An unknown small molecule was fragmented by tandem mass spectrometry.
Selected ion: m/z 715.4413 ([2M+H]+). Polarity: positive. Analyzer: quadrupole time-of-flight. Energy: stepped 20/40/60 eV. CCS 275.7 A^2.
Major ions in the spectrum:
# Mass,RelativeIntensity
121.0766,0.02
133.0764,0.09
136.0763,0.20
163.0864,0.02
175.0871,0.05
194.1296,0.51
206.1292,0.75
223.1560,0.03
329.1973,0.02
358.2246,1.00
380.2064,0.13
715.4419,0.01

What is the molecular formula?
C19H27N5O2
Deduced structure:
CC(C)c1[nH]ccc1C(=O)NCC1CCC(=O)N(C)C1c1cnn(C)c1
